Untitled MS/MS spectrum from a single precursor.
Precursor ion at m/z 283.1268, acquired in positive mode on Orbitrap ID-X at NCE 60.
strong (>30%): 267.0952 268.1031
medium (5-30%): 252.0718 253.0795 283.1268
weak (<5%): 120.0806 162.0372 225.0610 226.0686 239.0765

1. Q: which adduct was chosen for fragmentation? [M]+
2. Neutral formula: C17H19N2S+
3. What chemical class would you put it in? Organoheterocyclic compounds / Benzothiazoles
4. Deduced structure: Cc1ccc2c(c1)sc(-c1ccc(N(C)C)cc1)[n+]2C
